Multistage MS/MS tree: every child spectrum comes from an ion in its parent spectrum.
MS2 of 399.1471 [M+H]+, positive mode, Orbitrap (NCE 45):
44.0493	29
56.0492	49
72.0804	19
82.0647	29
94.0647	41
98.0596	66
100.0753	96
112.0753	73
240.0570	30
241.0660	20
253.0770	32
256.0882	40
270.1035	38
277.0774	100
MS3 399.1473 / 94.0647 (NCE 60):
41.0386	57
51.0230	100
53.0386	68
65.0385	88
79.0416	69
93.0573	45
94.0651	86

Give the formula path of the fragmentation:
C20H20FN4O4+, minus C14H12FN3O4 gives C6H8N+
1. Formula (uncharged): C20H19FN4O4
2. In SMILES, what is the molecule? N#Cc1c(N2CC3NCCOC3C2)c(F)cc2c(=O)c(C(=O)O)cn(C3CC3)c12
3. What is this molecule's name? Finafloxacin
